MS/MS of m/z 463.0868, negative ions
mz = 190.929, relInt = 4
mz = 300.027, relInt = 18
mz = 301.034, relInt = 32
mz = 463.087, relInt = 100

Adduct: [M-H]-
Formula: C21H20O12
Fragments: 301.034 C15H9O7-; 300.027 C15H8O7-
Np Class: Shikimates and Phenylpropanoids > Flavonoids
Smiles: O=c1c(OC2OC(CO)C(O)C(O)C2O)c(-c2ccc(O)c(O)c2)oc2cc(O)cc(O)c12
Reported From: Hypericum perforatum, Malus pumila, Malus domestica and 1007 more
Instrument: Orbitrap ID-X
Collision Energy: NCE 20%
